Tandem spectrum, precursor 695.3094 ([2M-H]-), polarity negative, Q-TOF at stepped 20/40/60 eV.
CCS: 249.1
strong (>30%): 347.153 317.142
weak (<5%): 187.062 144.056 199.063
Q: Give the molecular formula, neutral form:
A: C20H20N4O2
Q: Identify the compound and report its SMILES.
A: O=C(c1ccc(-c2ncn[nH]2)cc1)N1CCC(CO)(c2ccccc2)C1
